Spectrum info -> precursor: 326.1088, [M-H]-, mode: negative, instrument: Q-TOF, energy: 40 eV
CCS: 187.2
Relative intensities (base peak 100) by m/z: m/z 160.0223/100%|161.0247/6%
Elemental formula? C16H17N5OS. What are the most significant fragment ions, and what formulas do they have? 160.0223 C9H6NS-. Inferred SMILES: CC(C)c1nc(NC(=O)c2cnc(-c3ccccc3)s2)n(C)n1.
